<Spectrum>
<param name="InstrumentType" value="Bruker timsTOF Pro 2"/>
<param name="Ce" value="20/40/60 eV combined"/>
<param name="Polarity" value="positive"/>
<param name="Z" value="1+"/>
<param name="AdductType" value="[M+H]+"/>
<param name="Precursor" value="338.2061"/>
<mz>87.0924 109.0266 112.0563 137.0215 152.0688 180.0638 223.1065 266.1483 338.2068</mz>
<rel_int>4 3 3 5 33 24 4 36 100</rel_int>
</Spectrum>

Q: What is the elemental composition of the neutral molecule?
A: C15H26F3N3O2
Q: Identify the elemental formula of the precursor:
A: C15H27F3N3O2+
Q: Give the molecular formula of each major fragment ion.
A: 266.1483 C11H19F3N3O+; 180.0638 C7H9F3NO+; 152.0688 C6H9F3N+
Q: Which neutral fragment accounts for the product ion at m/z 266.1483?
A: C4H8O
Q: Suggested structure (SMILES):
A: CN1CC(C(=O)N2CCN(C(C)(C)CO)CC2)C(C(F)(F)F)C1
